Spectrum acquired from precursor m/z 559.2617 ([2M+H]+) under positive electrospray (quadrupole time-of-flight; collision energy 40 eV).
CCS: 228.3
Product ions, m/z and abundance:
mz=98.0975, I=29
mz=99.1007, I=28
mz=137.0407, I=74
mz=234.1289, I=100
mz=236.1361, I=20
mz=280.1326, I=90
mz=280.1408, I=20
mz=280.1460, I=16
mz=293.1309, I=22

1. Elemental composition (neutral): C15H18FNO3
2. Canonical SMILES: Cc1cc(F)cc(C(=O)N2CCCC(C)C2C(=O)O)c1
